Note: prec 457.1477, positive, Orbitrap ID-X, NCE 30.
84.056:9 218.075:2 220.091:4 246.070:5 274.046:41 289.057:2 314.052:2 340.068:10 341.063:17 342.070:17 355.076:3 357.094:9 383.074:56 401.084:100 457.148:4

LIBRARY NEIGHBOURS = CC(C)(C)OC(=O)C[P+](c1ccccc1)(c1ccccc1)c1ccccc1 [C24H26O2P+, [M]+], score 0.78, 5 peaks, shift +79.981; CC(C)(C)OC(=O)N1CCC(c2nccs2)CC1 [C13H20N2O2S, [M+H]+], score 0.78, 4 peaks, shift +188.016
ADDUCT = [M+H]+
FORMULA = C23H25ClN4O2S
FRAGMENTS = 401.084 C19H18ClN4O2S+, 383.074 C19H16ClN4OS+, 274.046 C15H13ClNS+
NEUTRAL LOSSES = C4H8 (butene) to 401.084
CLASS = Organoheterocyclic compounds > Thienodiazepines
SMILES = Cc1sc2c(c1C)C(c1ccc(Cl)cc1)=NC(CC(=O)OC(C)(C)C)c1nnc(C)n1-2
NAME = (-)-JQ1
